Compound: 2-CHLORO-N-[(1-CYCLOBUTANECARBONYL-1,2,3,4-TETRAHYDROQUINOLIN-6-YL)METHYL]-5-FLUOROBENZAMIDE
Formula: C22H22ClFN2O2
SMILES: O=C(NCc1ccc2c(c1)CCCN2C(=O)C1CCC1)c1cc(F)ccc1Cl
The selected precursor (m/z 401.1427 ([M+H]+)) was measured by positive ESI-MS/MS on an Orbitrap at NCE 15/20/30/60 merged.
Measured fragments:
pic 55.0540 / 8 C4H7+
pic 134.0961 / 2 C9H12N+
pic 146.0960 / 100 C10H12N+
pic 216.1382 / 6 C14H18NO+
pic 228.1383 / 60 C15H18NO+
pic 314.0740 / 2
pic 401.1432 / 7 C22H23ClFN2O2+
